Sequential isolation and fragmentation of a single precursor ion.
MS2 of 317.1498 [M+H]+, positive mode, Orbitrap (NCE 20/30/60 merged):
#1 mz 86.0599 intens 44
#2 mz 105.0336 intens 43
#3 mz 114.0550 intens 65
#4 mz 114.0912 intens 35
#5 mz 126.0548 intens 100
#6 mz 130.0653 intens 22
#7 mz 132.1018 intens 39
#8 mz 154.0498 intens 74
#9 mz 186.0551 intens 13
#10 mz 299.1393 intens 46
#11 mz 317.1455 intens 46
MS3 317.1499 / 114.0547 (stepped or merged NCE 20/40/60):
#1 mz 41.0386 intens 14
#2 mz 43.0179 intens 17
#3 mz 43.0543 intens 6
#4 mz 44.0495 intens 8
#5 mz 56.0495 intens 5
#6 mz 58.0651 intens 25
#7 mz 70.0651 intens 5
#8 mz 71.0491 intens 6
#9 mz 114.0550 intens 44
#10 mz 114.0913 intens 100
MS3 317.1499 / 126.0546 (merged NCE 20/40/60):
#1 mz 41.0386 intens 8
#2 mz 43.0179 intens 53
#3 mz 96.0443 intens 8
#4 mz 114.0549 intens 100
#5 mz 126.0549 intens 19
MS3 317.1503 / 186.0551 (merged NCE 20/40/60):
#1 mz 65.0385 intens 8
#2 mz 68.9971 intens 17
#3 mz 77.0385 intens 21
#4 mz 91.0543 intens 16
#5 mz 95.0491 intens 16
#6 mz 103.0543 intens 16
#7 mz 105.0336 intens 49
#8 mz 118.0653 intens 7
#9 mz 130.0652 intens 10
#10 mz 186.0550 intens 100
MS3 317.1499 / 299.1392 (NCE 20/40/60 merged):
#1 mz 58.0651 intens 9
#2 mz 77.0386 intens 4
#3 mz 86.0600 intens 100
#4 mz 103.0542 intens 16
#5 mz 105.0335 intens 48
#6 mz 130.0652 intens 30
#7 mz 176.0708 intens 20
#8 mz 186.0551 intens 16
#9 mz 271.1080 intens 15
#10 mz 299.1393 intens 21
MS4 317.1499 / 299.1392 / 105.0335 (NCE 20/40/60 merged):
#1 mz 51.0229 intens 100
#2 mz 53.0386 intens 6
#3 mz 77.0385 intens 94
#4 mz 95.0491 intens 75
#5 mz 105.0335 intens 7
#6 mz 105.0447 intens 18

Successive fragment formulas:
C17H21N2O4+, minus C12H13NO2 gives C5H8NO2+
C17H21N2O4+, minus C11H13NO2 gives C6H8NO2+
C17H21N2O4+, minus C6H13NO2 gives C11H8NO2+
C17H21N2O4+, minus H2O gives C17H19N2O3+
{"formula": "C17H20N2O4", "smiles": "c1cccc(-c2cc(CC(=O)N3CCOCC3CCO)no2)c1"}
